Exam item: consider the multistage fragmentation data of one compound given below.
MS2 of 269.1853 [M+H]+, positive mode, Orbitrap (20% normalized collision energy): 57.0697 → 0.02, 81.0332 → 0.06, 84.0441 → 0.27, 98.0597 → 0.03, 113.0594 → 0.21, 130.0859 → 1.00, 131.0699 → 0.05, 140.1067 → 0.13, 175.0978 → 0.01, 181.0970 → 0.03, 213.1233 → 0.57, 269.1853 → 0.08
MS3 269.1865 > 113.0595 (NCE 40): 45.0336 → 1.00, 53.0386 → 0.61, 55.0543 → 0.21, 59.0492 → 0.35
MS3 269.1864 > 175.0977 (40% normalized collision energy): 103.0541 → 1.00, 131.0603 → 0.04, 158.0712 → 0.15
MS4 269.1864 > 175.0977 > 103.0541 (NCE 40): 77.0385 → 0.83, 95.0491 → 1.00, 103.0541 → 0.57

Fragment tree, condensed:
C14H25N2O3+ -(C8H16N2O)-> C6H9O2+
formula: C14H24N2O3
smiles: COCC1(C(=O)NC2CC(=O)N(C(C)(C)C)C2)CC1
